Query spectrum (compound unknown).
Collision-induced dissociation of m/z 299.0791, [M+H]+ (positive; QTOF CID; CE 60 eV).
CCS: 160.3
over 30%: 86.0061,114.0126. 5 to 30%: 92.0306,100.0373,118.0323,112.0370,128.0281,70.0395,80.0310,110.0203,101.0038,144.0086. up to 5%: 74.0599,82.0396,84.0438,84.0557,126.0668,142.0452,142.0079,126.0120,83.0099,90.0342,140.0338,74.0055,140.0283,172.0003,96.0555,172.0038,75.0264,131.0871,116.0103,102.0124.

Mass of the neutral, [M+H]+ basis: 299.0791 - 1.0073 = 298.0718 Da
Considering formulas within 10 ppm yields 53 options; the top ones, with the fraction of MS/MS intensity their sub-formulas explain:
C8H12F2N4O6 -2.2 ppm, 97%
C9H13F3N4O2S +2.3 ppm, 100%
C11H14N4O4S -5.9 ppm, 99%
C12H12F2N4OS +6.2 ppm, 100%
C9H8F2N8O2 -6.7 ppm, 98%
Fragment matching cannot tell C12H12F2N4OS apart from C9H13F3N4O2S; the correct formula is C9H13F3N4O2S (+2.3 ppm, RDBE 4).
Proposed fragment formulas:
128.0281 C4H6N3S+, loss of C5H8F3NO2
114.0126 C3H4N3S+, loss of C6H10F3NO2
112.0370 C3H5F3N+, loss of C6H9N3O2S
110.0203 C3H3F3N+, loss of C6H11N3O2S
100.0373 C2H5F3N+, loss of C7H9N3O2S
92.0306 C3H4F2N+, loss of C6H10FN3O2S
86.0061 C3H4NS+, loss of C6H10F3N3O2
80.0310 C2H4F2N+, loss of C7H10FN3O2S
70.0395 C2H4N3+, loss of C7H10F3NO2S
It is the C9H13F3N4O2S compound drawn as COCCn1cnnc1SCC(=O)NCC(F)(F)F.
